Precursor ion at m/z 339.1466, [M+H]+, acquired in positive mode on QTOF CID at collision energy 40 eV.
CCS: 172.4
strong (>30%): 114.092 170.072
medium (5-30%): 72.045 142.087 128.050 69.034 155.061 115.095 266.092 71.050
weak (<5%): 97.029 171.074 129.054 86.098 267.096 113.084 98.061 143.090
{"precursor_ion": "C18H19N4O3+", "formula": "C18H18N4O3", "rdbe": "12", "groups": "amide, benzene ring, pyridine", "smiles": "CN(C)C(=O)C1CCC(c2nc(-c3nccc4ccccc34)no2)O1"}
